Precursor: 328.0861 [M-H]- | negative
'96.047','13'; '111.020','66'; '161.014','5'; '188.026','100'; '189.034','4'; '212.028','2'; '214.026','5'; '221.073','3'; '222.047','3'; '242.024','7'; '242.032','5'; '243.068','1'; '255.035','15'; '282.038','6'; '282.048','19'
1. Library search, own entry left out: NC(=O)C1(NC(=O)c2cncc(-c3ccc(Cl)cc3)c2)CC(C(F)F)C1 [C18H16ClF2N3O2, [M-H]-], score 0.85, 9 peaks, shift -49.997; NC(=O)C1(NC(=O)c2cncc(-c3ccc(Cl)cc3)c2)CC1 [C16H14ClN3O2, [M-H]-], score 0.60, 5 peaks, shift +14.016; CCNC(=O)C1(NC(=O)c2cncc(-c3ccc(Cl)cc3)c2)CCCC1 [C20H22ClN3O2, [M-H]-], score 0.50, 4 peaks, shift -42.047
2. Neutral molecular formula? C17H16ClN3O2
3. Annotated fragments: 255.035 C14H8ClN2O-; 221.073 C14H9N2O-; 111.020 C4H3N2O2-; 96.047 C5H6NO-
4. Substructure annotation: amide; benzene ring; pyridine; aryl chloride
5. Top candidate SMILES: NC(=O)C1(NC(=O)c2cncc(-c3ccc(Cl)cc3)c2)CCC1
6. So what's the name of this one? N-(1-carbamoylcyclobutyl)-5-(4-chlorophenyl)pyridine-3-carboxamide
7. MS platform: Bruker timsTOF Pro 2
8. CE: 60 eV
9. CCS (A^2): 183.5
